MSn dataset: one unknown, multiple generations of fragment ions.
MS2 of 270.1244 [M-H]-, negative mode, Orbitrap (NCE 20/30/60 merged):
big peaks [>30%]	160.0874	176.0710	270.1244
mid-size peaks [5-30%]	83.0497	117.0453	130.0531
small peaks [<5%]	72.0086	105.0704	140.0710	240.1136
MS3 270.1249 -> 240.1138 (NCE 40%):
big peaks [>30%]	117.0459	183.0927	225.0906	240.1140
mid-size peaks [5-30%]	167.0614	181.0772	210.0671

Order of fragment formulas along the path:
C15H16N3O2- -(CH2O)-> C14H14N3O-
Formula: C15H17N3O2
Smiles: CC1=C(C(=O)N(C)Cc2nc3ccccc3[nH]2)CCO1
